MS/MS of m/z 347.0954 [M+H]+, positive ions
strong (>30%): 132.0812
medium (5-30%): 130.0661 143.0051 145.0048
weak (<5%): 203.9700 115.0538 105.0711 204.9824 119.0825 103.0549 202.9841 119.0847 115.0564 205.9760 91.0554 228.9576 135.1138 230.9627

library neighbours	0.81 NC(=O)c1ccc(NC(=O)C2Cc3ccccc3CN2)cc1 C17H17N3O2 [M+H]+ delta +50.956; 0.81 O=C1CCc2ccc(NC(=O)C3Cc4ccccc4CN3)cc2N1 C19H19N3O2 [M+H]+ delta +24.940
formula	C18H16ClFN2O2
fragments	143.0051 C7H5ClF+, 132.0812 C9H10N+, 115.0538 C9H7+
smiles	NC(=O)C1Cc2ccccc2CN1C(=O)Cc1c(F)cccc1Cl
instrument	Bruker timsTOF Pro 2
collision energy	40 eV
ccs	250.7
